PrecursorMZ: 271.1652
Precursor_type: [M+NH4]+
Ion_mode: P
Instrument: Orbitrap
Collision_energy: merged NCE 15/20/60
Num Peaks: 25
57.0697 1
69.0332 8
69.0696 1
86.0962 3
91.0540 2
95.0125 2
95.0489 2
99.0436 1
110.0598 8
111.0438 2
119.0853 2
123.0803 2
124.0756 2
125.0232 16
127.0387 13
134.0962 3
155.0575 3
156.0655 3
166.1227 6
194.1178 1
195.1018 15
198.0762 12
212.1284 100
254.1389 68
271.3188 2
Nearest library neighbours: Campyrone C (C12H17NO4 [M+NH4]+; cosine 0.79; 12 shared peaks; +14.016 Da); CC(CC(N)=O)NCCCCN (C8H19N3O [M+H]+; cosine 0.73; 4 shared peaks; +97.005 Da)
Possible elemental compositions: C13H19NO4 (-0.1 ppm), C11H21F2NOS (+0.7 ppm), C8H20ClN5O2 (+3.2 ppm), C7H20N5O3P (+3.9 ppm), C10H20FNO5 (-4.6 ppm)
Formula: C13H19NO4
Which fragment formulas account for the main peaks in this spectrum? 254.1389 C13H20NO4+; 212.1284 C11H18NO3+; 195.1018 C11H15O3+; 127.0387 C6H7O3+; 125.0232 C6H5O3+
What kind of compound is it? Pyrans / Pyranones and derivatives
Biosynthetic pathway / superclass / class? Polyketides / Cyclic polyketides
Which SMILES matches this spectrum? CCC(C)C(NC(C)=O)c1cc(OC)cc(=O)o1
Molecule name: Campyrone A
Producer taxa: Aspergillus niger
